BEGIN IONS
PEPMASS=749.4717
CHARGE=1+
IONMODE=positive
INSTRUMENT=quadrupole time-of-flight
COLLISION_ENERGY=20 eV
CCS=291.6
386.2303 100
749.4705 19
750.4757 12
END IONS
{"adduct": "[2M+Na]+", "formula": "C21H33NO4", "fragments": "386.2303 C21H33NNaO4+"}
